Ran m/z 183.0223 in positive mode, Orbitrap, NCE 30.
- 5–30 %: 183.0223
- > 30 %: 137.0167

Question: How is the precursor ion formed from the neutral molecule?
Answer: [M+H]+
Question: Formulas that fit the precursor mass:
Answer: C7H6N2O2S (+0.1 ppm), C6H8ClFO3 (+2.3 ppm), C7H3F5 (-2.6 ppm), C5H8FO4P (+3.3 ppm)
Question: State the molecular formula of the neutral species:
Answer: C7H6N2O2S
Question: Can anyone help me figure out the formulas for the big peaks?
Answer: 137.0167 C6H5N2S+
Question: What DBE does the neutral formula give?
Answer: 6
Question: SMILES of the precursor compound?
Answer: O=C([O-])Cc1c[n+]2ccsc2[nH]1
